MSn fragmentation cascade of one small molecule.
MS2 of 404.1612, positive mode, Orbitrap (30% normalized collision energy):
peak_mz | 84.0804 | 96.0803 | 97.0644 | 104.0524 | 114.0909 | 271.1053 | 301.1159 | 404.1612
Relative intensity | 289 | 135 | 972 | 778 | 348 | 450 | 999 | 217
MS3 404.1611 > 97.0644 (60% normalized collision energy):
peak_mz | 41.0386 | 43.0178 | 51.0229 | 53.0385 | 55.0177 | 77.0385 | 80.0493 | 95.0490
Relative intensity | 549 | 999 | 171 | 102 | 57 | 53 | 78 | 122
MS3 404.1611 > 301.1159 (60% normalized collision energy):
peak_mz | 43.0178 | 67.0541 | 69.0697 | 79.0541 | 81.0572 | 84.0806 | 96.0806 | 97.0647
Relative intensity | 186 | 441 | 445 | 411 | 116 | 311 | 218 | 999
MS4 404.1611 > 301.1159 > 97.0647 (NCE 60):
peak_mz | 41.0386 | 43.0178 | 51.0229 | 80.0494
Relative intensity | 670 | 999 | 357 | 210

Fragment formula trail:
C18H25F3N3O2S+ -(C12H16F3N3OS)-> C6H9O+
C18H25F3N3O2S+ -(C4H9NS)-> C14H16F3N2O2+ -(C8H7F3N2O)-> C6H9O+
What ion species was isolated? [M+H]+
What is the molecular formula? C18H24F3N3O2S
Resolved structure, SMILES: O=C(NCC1(N2CCSCC2)CCOCC1)Nc1cccc(C(F)(F)F)c1
